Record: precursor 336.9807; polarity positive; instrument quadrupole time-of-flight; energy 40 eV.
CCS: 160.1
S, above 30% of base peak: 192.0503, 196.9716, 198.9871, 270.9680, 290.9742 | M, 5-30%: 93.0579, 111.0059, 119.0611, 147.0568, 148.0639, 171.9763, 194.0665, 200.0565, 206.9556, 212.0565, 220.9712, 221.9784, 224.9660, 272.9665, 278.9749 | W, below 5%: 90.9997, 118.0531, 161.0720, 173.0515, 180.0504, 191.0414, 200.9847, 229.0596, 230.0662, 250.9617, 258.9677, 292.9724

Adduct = [M+H]+
Formula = C11H8BrF3N2O2
Smiles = O=C1CN(C(=O)CC(F)(F)F)c2cc(Br)ccc2N1
